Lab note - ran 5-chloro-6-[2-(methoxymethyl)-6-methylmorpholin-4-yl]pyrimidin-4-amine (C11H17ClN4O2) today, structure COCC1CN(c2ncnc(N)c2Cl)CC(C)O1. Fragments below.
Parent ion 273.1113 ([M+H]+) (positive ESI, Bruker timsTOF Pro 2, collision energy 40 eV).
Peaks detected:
157.0288 100
185.0598 60 C7H10ClN4+
273.1122 52 C11H18ClN4O2+
183.0438 51 C7H8ClN4+
141.0223 37
158.0465 35
130.0173 20 C4H5ClN3+
147.0677 14
171.0439 12
149.0836 12
100.9905 12
105.0454 11
135.0674 7 C6H7N4+
193.1094 5
144.0206 5
197.0602 5 C8H10ClN4+
